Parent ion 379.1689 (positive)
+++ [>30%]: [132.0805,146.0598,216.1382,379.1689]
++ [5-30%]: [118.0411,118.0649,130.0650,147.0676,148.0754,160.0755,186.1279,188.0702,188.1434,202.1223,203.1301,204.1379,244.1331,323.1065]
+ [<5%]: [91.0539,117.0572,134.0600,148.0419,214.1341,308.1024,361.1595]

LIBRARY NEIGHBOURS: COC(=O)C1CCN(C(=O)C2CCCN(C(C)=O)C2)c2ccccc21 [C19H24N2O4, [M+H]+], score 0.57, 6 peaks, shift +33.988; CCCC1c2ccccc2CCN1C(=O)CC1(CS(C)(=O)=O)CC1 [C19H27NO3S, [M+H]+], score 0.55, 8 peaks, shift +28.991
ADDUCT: [M+H]+
FORMULA: C19H26N2O4S
FRAGMENTS: 216.1382 C14H18NO+, 146.0598 C9H8NO+, 132.0805 C9H10N+
NAME: EiM08-38392
SMILES: CC(C)CCn1ccc2c(OCC(=O)NC3CCS(=O)(=O)C3)cccc21
INSTRUMENT: Orbitrap ID-X
COLLISION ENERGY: NCE 20/30/60 merged
